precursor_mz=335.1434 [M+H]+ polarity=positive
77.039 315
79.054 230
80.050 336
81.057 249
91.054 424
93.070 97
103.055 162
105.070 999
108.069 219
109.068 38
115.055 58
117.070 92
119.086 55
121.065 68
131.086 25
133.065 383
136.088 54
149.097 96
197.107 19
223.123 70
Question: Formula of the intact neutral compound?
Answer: C17H22N2O3S
Question: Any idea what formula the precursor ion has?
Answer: C17H23N2O3S+
Question: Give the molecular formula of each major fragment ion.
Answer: 108.069 C6H8N2+; 105.070 C8H9+; 91.054 C7H7+; 80.050 C5H6N+; 77.039 C6H5+
Question: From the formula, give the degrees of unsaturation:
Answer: 8
Question: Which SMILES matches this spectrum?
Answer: COc1cc(C)c(C(C)C)cc1S(=O)(=O)Nc1cccc(C)n1
Question: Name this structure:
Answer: 2-methoxy-4-methyl-N-(6-methylpyridin-2-yl)-5-(propan-2-yl)benzene-1-sulfonamide
Question: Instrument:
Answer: Bruker timsTOF Pro 2
Question: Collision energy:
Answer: 60 eV
Question: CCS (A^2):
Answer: 180.2
